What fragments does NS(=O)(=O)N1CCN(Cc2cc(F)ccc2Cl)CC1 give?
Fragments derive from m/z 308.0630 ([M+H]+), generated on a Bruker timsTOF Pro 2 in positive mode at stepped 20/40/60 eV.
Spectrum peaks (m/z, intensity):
-----
85.0764 (0.15)
107.0294 (0.08)
108.0365 (0.05)
116.9904 (0.02)
143.0063 (0.77)
186.0485 (0.03)
227.0755 (0.02)
229.0907 (1.00)
291.0375 (0.03)
308.0630 (0.04)
-----
